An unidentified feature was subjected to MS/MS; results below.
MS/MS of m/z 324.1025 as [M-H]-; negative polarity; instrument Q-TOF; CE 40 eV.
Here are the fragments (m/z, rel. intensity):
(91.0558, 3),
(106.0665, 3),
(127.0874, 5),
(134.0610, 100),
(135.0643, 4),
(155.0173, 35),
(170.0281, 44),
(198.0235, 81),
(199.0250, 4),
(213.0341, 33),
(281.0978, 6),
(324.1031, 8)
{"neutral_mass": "325.1096", "precursor_ion": "C14H18N3O4S-", "formula": "C14H19N3O4S", "rdbe": "7", "smiles": "Cc1ccc(S(=O)(=O)NC2CCCCNC2=O)cc1C(N)=O"}
